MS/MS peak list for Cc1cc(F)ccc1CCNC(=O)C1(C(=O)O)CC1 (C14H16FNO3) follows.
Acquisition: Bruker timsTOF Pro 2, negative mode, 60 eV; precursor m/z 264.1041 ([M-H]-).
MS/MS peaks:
84.045 | 100 / 103.055 | 24 / 123.061 | 48
